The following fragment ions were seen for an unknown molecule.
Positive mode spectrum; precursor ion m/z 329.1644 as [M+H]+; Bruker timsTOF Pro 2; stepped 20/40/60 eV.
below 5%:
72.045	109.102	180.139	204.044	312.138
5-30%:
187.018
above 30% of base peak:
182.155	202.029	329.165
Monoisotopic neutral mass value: 328.1569. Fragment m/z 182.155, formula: C11H20NO+. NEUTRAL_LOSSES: H3N (ammonia) to 312.138. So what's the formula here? C14H24N4O3S. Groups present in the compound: amide; sulfonamide; pyrazole. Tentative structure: NS(=O)(=O)c1cnn(CCC(=O)NCCC2CCCCC2)c1.
